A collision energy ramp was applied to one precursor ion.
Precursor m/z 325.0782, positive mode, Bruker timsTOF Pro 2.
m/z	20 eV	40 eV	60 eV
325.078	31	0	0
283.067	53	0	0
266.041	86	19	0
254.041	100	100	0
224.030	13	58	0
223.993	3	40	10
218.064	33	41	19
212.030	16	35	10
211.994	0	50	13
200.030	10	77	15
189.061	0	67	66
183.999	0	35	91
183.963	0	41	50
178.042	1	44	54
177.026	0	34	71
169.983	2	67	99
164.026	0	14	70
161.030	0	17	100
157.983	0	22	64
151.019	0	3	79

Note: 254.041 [C12H13ClNOS+] is the top peak at low CE, replaced by 161.030 [C9H7NS+] once the energy is high.
{"adduct": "[M+H]+", "formula": "C15H17ClN2O2S", "smiles": "N1(C(C)=O)CC(C(=O)N2CCCSc3ccc(Cl)cc32)C1"}
